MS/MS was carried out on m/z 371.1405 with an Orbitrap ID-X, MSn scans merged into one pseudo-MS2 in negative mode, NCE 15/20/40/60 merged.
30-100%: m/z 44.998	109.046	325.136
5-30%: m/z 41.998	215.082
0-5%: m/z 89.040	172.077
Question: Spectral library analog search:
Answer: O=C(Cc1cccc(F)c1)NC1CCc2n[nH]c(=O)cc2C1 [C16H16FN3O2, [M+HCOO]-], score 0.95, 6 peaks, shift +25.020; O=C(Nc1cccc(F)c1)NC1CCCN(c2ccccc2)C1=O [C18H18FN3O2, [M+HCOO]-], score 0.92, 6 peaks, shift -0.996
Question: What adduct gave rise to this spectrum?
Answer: [M+HCOO]-
Question: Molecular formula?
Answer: C19H19FN2O2
Question: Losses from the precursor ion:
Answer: CH2O2 (formic acid from the adduct) to 325.136
Question: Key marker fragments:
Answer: 41.998 = cyanate
Question: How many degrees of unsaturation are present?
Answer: 11
Question: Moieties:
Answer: amide, lactam, benzene ring, aryl fluoride
Question: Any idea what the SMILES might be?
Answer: O=C(Cc1cccc(F)c1)NC1CCC(=O)NC1c1ccccc1
